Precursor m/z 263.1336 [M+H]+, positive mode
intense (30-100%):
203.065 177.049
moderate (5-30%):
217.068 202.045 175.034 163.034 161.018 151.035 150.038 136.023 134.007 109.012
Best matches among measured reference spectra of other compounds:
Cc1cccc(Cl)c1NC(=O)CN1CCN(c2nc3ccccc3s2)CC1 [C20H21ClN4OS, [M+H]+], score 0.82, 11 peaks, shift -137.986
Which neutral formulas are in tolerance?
C14H24Cl2 (+3.1 ppm), C13H18N4S (+4.2 ppm), C9H18N4O5 (-5.3 ppm); 13 CHNOPSFCl formulas within 10 ppm
Deduce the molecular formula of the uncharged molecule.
C13H18N4S
Identify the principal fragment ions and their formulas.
203.065 C11H11N2S+; 202.045 C10H8N3S+; 177.049 C9H9N2S+; 175.034 C9H7N2S+; 136.023 C7H6NS+
Please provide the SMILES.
NCCN1CCN(c2nc3ccccc3s2)CC1
Instrument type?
Bruker timsTOF Pro 2
Energy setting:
40 eV
